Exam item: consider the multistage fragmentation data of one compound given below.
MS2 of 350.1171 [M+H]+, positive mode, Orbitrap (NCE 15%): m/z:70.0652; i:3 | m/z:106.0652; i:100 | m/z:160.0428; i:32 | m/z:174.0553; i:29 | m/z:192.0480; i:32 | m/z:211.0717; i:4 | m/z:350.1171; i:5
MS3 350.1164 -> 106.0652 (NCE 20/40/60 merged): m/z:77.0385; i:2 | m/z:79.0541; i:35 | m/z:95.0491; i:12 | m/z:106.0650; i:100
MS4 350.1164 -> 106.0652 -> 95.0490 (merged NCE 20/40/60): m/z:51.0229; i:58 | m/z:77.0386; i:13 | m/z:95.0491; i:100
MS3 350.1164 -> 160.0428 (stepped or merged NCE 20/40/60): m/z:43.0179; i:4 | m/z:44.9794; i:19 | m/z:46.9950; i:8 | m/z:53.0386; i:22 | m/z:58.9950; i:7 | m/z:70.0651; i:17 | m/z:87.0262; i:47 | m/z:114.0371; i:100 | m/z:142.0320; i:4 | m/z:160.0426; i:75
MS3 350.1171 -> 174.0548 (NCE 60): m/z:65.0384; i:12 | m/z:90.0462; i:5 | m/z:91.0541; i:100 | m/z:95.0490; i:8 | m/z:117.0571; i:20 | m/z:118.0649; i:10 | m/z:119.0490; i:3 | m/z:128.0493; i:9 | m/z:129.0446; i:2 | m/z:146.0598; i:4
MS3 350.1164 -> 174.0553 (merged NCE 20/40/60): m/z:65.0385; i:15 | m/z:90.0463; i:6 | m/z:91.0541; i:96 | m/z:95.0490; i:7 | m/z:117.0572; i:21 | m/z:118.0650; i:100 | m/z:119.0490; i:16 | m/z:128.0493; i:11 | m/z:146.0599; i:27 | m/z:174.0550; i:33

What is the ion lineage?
C16H20N3O4S+ -(C9H12N2O4S)-> C7H8N+
C16H20N3O4S+ -(C10H10N2O2)-> C6H10NO2S+
C16H20N3O4S+ -(C6H12N2O2S)-> C10H8NO2+
C16H20N3O4S+ -(C6H12N2O2S)-> C10H8NO2+
{"formula": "C16H19N3O4S", "class": "Beta lactams", "np_class": "Amino acids and Peptides; β-lactams; Penicillins", "smiles": "CC1(C)SC2C(NC(=O)C(N)c3ccccc3)C(=O)N2C1C(=O)O", "name": "Ampicillin"}
